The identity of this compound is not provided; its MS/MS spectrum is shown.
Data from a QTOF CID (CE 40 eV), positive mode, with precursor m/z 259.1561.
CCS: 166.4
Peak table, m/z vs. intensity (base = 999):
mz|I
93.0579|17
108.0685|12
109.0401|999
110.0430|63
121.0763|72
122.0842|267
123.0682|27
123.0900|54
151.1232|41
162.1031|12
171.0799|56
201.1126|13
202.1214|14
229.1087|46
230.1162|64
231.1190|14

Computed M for [M+H]+: 259.1561 - 1.0073 = 258.1488
10 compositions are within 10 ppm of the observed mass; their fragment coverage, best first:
C14H18N4O +3.0 ppm, 92%
C6H20ClFN8 +1.8 ppm, 87%
C11H19FN4O2 -1.5 ppm, 81%
C12H23N2O2P -3.5 ppm, 81%
Record: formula C14H18N4O; mass accuracy +3.0 ppm; RDBE 8; chosen by fragment support.
Fragment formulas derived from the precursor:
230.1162 C12H14N4O+, loss of C2H5
229.1087 C12H13N4O+, loss of C2H6
151.1232 C9H15N2+, loss of C5H4N2O
122.0842 C7H10N2+, loss of C7H9N2O
121.0763 C7H9N2+, loss of C7H10N2O
109.0401 C5H5N2O+, loss of C9H14N2
Verdict: N-{3-[ethyl(methyl)amino]phenyl}-3-methyl-1H-pyrazole-5-carboxamide, formula C14H18N4O, SMILES CCN(C)c1cccc(NC(=O)c2cc(C)n[nH]2)c1.
